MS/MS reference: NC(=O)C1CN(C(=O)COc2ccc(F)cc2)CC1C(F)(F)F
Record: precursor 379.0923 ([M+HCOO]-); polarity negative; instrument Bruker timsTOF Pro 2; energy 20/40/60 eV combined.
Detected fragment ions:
intense (> 30 %):
110.0404 168.0463 [C8H7FNO2-] 273.0677 [C14H10FN2O3-] 293.0738 [C14H11F2N2O3-] 313.0794 [C14H12F3N2O3-]
moderate (5–30 %):
92.0132 [C5H2NO-] 111.0245 121.0400 [C6H5N2O-] 122.0246 [C6H4NO2-] 141.0464 [C6H6FN2O-] 151.0194 171.0260 333.0874 [C14H13F4N2O3-]
faint (≤ 5 %):
112.0199 [C5H3FNO-] 123.0256 [C7H4FO-] 161.0354
CCS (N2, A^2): 187.2
